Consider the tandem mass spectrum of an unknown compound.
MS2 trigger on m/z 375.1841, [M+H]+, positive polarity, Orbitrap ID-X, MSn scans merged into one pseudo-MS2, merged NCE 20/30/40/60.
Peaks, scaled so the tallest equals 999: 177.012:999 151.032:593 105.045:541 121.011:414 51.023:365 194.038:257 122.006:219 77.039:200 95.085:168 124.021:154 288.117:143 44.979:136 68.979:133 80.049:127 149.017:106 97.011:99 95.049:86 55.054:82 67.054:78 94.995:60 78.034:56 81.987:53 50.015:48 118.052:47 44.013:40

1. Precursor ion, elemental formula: C19H27N4O2S+
2. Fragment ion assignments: 177.012 C8H5N2OS+; 151.032 C7H7N2S+; 51.023 C4H3+
3. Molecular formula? C19H26N4O2S
4. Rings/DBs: 9
5. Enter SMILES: CC(NC(=O)c1ccc(-c2ccn[nH]2)s1)C1(N2CCOCC2)CCCC1
